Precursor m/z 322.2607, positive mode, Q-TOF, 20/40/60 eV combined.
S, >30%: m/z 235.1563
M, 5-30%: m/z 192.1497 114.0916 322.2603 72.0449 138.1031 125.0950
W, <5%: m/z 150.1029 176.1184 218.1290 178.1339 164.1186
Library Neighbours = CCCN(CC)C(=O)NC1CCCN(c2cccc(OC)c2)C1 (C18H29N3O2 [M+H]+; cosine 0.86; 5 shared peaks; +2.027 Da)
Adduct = [M+H]+
Candidate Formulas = C17H31N5O (+1.8 ppm), C14H32FN5O2 (-1.8 ppm), C15H36N3O2P (-3.4 ppm), C16H36ClN3O (-3.9 ppm), C14H35N5OS (-8.7 ppm); 6 CHNOPSFCl formulas within 10 ppm
Formula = C17H31N5O
Precursor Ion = C17H32N5O+
Fragments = 235.1563 C12H19N4O+, 192.1497 C11H18N3+, 150.1029 C8H12N3+, 138.1031 C7H12N3+, 114.0916 C6H12NO+, 72.0449 C3H6NO+
Groups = urea; piperidine
Smiles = CCN(C(=O)N1CCC(Cc2n[nH]c(C(C)C)n2)CC1)C(C)C
